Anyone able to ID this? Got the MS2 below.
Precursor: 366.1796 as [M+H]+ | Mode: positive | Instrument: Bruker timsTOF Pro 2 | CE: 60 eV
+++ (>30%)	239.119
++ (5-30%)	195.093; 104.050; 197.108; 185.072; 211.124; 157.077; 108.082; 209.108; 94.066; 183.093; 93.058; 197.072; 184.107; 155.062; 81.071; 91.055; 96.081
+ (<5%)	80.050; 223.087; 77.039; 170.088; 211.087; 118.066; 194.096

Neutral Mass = 365.1715
Precursor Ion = C19H23F3N3O+
Fragments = 239.119 C15H15N2O+, 223.087 C14H11N2O+, 211.087 C13H11N2O+, 209.108 C14H13N2+, 197.072 C12H9N2O+, 194.096 C14H12N+, 185.072 C11H9N2O+, 118.066 C5H9FNO+
Formula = C19H22F3N3O
Rdbe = 9
Groups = amide, benzene ring, imidazole, trifluoromethyl
Smiles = CCN(CC(F)(F)F)C(=O)c1nc(-c2ccccc2)n2c1CCCCC2
Name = N-ethyl-3-phenyl-N-(2,2,2-trifluoroethyl)-5H,6H,7H,8H,9H-imidazo[1,5-a]azepine-1-carboxamide
